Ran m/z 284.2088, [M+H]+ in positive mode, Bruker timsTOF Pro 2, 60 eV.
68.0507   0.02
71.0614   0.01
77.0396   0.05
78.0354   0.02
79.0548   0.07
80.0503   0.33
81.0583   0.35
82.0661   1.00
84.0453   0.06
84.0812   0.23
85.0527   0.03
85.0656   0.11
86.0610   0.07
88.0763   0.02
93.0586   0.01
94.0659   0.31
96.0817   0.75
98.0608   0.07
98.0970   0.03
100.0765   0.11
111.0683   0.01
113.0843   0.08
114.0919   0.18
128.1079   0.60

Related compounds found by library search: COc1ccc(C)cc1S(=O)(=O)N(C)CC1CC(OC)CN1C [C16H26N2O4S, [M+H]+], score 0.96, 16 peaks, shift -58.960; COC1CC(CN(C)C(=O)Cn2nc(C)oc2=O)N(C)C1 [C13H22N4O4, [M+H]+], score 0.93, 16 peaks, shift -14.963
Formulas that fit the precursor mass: C10H26FN5O3 (-1.6 ppm), C13H25N5O2 (+2.5 ppm), C8H26ClN9 (+5.5 ppm)
Give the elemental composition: C13H25N5O2
Fragmentation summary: 128.1079 C7H14NO+, 114.0919 C6H12NO+, 96.0817 C6H10N+, 94.0659 C6H8N+, 84.0812 C5H10N+, 82.0661 C5H8N+, 81.0583 C5H7N+, 80.0503 C5H6N+
Groups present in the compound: methoxy, tertiary amine, pyrrolidine
Suggested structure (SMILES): COC1CC(CN(C)Cc2nc(N(C)C)no2)N(C)C1
